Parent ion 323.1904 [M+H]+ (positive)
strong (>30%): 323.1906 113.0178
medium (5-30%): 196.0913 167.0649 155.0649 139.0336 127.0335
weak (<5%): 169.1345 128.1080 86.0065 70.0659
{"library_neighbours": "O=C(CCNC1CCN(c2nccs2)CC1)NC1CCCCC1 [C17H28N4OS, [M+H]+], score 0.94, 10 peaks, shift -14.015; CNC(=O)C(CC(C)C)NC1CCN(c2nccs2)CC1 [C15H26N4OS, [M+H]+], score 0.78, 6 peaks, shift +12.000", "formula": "C16H26N4OS", "fragments": "196.0913 C9H14N3S+; 169.1345 C9H17N2O+; 167.0649 C8H11N2S+; 155.0649 C7H11N2S+; 139.0336 C6H7N2S+; 128.1080 C7H14NO+; 127.0335 C5H7N2S+; 113.0178 C4H5N2S+", "rdbe": "6", "smiles": "O=C(CCNC1CCN(c2nccs2)CC1)NC1CCCC1", "name": "N-cyclopentyl-3-{[1-(1,3-thiazol-2-yl)piperidin-4-yl]amino}propanamide", "instrument": "Bruker timsTOF Pro 2", "collision_energy": "20/40/60 eV combined", "ccs": "178.9"}
